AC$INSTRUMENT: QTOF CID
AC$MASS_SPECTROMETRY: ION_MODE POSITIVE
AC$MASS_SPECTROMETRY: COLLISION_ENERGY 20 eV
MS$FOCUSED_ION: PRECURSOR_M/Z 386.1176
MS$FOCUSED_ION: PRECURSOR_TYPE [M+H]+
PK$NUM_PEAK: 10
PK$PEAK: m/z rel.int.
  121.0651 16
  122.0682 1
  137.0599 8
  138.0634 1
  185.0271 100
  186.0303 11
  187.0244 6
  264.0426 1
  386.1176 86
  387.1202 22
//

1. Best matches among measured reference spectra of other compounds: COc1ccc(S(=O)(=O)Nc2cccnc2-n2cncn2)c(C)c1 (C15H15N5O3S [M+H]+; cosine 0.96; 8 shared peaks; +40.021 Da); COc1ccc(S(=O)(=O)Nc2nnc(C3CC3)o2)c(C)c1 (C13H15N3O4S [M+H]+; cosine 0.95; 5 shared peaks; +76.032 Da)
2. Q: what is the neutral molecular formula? C19H19N3O4S
3. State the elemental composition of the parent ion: C19H20N3O4S+
4. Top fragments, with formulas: 185.0271 C8H9O3S+, 121.0651 C8H9O+
5. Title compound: N-[5-(2,3-dihydro-1H-inden-5-yl)-1,3,4-oxadiazol-2-yl]-4-methoxy-2-methylbenzene-1-sulfonamide
6. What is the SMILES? COc1ccc(S(=O)(=O)Nc2nnc(-c3ccc4c(c3)CCC4)o2)c(C)c1
